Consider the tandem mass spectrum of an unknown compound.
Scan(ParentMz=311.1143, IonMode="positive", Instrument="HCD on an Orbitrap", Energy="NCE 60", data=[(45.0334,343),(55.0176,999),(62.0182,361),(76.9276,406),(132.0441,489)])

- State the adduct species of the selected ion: [M+H]+
- Molecule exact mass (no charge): 310.1066
- The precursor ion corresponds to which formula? C16H15N4O3+
- Which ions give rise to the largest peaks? 132.0441 C8H6NO+, 55.0176 C3H3O+, 45.0334 C2H5O+
- Annotation, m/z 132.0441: C8H6NO+
- What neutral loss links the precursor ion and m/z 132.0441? C8H9N3O2
- Molecular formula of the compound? C16H14N4O3
- Degrees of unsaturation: 12
- Functional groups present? amide; methoxy; benzene ring; pyridine
- Annotation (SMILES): COCC(=O)Nc1ccccc1-c1nc(-c2cccnc2)no1
